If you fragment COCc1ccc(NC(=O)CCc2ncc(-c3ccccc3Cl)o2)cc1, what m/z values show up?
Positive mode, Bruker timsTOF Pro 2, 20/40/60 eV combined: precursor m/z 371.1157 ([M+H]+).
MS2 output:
234.0329 [100]; 137.0164 [59]; 192.0222 [37] C10H7ClNO+; 371.1166 [16] C20H20ClN2O3+; 353.1058 [5] C20H18ClN2O2+;
206.0380 [4] C11H9ClNO+; 151.0319 [4]; 174.0925 [4] C11H12NO+; 102.0470 [4] C8H6+; 116.0628 [3];
115.0553 [3]
